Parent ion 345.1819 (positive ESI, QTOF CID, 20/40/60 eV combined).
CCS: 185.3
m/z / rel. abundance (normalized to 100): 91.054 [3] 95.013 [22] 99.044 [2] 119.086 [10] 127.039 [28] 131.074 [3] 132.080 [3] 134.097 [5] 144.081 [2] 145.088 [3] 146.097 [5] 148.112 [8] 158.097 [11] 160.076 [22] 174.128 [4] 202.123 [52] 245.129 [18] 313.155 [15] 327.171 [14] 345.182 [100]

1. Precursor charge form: [M+H]+
2. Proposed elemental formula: C19H24N2O4
3. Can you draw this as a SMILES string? COC(=O)C1(C(=O)NC2CCN(c3c(C)cc(C)cc3C)C2=O)CC1
